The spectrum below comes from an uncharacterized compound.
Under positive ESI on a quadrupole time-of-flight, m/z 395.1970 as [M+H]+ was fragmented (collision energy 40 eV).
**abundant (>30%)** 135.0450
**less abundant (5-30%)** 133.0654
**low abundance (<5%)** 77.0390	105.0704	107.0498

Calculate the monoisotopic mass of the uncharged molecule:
394.1893
Composition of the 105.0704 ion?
C8H9+
Seeing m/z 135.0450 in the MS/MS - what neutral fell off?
C15H20N2O2
Which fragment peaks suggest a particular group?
135.0450 = methylenedioxybenzyl or methoxybenzoyl, 77.0390 = phenyl
Which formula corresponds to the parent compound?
C23H26N2O4
Q: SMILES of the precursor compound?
COc1ccc(C(=O)N2CCN(C(=O)CC3CCOc4ccccc43)CC2)cc1
Substance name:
2-(3,4-dihydro-2H-1-benzopyran-4-yl)-1-[4-(4-methoxybenzoyl)piperazin-1-yl]ethan-1-one
